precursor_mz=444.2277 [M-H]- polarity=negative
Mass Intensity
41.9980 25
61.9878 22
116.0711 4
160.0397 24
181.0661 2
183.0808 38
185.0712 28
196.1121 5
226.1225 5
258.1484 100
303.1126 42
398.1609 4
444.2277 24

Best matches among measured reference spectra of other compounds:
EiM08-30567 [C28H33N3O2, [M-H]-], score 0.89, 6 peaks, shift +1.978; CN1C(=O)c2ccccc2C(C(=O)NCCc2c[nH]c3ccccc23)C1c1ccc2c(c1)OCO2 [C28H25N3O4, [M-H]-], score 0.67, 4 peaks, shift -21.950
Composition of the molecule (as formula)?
C27H31N3O3
Peak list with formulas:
303.1126 C19H15N2O2-; 258.1484 C16H20NO2-; 226.1225 C15H16NO-; 196.1121 C14H14N-; 185.0712 C11H9N2O-; 183.0808 C13H11O-; 160.0397 C9H6NO2-; 41.9980 CNO-
Substructure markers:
41.9980 = cyanate
What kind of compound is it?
Organoheterocyclic compounds > Isoquinolines and derivatives > Isoquinolones and derivatives
Identify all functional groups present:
amide, lactam, methoxy, benzene ring, indole
Structure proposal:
COCCN1C(=O)c2ccccc2C(C(=O)NCCc2c[nH]c3ccccc23)C12CCCC2
Which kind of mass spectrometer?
Orbitrap ID-X
Which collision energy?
NCE 20/30/60 merged
